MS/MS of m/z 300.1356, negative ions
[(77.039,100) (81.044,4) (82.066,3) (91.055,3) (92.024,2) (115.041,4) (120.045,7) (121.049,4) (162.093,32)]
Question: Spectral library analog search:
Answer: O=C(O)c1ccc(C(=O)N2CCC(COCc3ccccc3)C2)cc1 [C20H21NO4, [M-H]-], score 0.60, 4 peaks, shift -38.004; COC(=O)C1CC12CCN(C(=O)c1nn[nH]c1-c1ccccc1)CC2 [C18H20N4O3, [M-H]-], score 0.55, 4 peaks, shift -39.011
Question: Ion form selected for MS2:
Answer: [M-H]-
Question: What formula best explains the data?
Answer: C16H19N3O3
Question: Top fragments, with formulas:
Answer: 162.093 C10H12NO-; 120.045 C7H6NO-; 77.039 C6H5-
Question: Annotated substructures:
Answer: carboxylic acid, amide, benzene ring, pyrazole
Question: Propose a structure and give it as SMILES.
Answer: CC(C)N(Cc1cnn(C)c1)C(=O)c1cccc(C(=O)O)c1
Question: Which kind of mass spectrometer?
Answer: Bruker timsTOF Pro 2
Question: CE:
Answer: 60 eV
Question: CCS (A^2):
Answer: 184.2
